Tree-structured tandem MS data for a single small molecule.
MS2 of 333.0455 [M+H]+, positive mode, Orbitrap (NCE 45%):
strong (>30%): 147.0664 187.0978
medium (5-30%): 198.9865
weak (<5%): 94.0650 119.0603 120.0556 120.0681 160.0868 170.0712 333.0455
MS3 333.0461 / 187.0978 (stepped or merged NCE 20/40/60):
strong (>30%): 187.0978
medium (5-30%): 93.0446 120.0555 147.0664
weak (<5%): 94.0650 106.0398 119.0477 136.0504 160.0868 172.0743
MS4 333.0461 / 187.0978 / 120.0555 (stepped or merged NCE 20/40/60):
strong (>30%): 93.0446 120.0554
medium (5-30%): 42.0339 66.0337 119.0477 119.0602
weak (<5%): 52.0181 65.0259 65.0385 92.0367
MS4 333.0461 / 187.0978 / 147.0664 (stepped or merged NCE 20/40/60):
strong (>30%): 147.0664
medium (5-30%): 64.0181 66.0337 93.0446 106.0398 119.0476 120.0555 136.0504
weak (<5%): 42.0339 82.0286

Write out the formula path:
C13H14BrN6+, minus C3H3BrN2 gives C10H11N4+, minus C4H5N gives C6H6N3+
C13H14BrN6+, minus C3H3BrN2 gives C10H11N4+, minus C3H4 gives C7H7N4+
MolecularFormula: C13H13BrN6. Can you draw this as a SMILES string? Brc1cnn(CC2CN(c3nccn4nccc34)C2)c1.
